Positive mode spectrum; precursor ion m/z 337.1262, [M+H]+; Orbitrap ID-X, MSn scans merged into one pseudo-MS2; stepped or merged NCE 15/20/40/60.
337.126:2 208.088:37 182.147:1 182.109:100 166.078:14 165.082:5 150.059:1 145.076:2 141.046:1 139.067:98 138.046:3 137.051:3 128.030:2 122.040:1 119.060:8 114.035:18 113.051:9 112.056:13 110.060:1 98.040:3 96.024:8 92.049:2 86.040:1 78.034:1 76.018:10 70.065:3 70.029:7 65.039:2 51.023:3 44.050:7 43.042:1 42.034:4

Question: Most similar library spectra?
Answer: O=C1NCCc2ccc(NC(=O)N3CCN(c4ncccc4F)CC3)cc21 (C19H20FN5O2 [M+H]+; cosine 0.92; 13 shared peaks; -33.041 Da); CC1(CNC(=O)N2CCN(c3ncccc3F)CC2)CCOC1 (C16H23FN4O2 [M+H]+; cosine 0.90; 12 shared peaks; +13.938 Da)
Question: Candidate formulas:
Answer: C13H22ClFN4OS (+0.7 ppm), C16H23F3S2 (-1.2 ppm), C15H26Cl2N2S (-1.3 ppm), C16H15F3N4O (-2.6 ppm); 34 CHNOPSFCl formulas within 5 ppm
Question: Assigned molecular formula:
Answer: C16H15F3N4O
Question: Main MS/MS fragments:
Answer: 208.088 C10H11FN3O+, 182.109 C9H13FN3+, 166.078 C8H9FN3+, 139.067 C7H8FN2+, 112.056 C6H7FN+
Question: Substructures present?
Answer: urea, benzene ring, pyridine, piperazine, aryl fluoride
Question: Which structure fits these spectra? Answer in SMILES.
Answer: C1CN(c2ncccc2F)CCN1C(=O)Nc1cc(F)cc(F)c1
